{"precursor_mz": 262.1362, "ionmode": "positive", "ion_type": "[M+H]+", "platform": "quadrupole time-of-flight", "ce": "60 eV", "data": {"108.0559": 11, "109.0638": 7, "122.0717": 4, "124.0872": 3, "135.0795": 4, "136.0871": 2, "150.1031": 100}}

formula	C14H16FN3O
smiles	CC(Oc1ccccc1F)c1nnc2n1CCCC2
